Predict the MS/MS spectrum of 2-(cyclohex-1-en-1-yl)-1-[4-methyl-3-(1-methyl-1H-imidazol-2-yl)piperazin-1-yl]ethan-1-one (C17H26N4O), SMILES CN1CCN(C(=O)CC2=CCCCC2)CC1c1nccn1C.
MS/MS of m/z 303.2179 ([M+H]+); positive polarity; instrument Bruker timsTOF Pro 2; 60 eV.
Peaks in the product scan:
mass, intensity
65.0380, 2
67.0540, 26
70.0651, 40
77.0381, 5
79.0543, 5
81.0697, 5
83.0603, 100
85.0751, 5
91.0539, 5
93.0696, 12
95.0856, 90
97.0762, 21
98.0838, 13
99.0917, 78
123.0806, 5
149.1077, 5
163.1234, 4
191.1534, 7
193.1342, 3
221.1647, 6
CCS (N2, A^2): 169.9
